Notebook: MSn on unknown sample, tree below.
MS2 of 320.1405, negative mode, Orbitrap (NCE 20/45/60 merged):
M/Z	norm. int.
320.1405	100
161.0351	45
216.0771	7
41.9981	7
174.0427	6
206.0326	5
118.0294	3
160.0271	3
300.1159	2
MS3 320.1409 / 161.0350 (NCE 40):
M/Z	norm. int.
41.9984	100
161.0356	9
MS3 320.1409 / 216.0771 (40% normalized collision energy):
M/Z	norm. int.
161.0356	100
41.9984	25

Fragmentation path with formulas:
C19H18N3O2-, minus C11H13N gives C8H5N2O2-
C19H18N3O2-, minus C8H8 gives C11H10N3O2-
{"adduct": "[M-H]-", "formula": "C19H19N3O2", "smiles": "O=c1[nH]c2ccccc2c(=O)n1CCN1CCc2ccccc2C1"}
